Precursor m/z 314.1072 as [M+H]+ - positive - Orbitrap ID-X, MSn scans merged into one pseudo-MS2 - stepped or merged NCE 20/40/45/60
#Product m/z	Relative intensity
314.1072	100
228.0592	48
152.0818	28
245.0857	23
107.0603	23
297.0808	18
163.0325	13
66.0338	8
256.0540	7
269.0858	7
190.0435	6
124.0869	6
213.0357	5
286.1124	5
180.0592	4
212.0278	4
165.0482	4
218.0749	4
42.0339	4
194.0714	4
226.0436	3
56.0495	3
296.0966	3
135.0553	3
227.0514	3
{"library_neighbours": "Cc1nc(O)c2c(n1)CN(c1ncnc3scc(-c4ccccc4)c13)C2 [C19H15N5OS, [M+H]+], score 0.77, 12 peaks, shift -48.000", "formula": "C15H15N5OS", "precursor_ion": "C15H16N5OS+", "fragments": "297.0808 C15H13N4OS+; 190.0435 C9H8N3S+; 163.0325 C8H7N2S+; 152.0818 C7H10N3O+; 107.0603 C6H7N2+", "neutral_losses": "H3N (ammonia) to 297.0808", "groups": "thiophene; pyrimidine", "smiles": "Cc1nc2c(c(=O)[nH]1)CN(c1ncnc3sc(C)c(C)c13)C2"}
